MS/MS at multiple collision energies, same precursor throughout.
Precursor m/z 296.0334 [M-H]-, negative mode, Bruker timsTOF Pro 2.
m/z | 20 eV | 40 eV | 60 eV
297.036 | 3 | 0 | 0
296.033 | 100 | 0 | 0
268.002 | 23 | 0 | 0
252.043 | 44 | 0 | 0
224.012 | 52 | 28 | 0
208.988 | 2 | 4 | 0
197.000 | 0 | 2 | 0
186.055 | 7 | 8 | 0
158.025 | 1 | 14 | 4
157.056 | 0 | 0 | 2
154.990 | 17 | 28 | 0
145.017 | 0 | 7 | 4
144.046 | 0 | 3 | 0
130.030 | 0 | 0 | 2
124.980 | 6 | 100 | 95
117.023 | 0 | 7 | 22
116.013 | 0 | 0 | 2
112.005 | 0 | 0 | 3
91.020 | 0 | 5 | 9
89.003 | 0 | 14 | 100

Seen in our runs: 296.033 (C13H11ClNO5-) tops the low-energy scan, 89.003 (C6HO-) tops the high-energy scan.
Note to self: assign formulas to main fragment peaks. 268.002 C11H7ClNO5-, 252.043 C12H11ClNO3-, 224.012 C10H7ClNO3-, 154.990 C7H4ClO2-, 124.980 C6H2ClO-, 117.023 C7H3NO-, 89.003 C6HO-. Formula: C13H12ClNO5. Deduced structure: O=C(NC1(C(=O)O)CCC1)c1cc(Cl)c2c(c1)OCO2.
